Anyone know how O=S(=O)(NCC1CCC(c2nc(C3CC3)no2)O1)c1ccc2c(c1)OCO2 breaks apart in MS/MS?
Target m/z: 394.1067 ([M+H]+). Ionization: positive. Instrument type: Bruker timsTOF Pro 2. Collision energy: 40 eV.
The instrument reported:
mass/charge: 121.0288,184.9910,137.0238,168.9956,82.0656,202.0172,83.0495
rel. int.: 100.0,73.1,31.9,7.1,6.8,5.5,4.0
ion: C7H5O2+,C7H5O4S+,-,C7H5O3S+,C5H8N+,C7H8NO4S+,C5H7O+
Ion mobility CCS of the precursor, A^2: 184.8
